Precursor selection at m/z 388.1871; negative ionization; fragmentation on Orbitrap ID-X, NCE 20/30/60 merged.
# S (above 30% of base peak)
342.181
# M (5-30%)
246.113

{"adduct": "[M+HCOO]-", "formula": "C19H25N3O3", "fragments": "342.181 C19H24N3O3-; 246.113 C14H16NO3-", "rdbe": "9", "name": "methyl 4-(1,5-dimethyl-1H-pyrazol-4-yl)-2,7,7-trimethyl-5-oxo-1,4,5,6,7,8-hexahydro-3-quinolinecarboxylate", "smiles": "COC(=O)C1=C(C)NC2=C(C(=O)CC(C)(C)C2)C1c1cnn(C)c1C"}
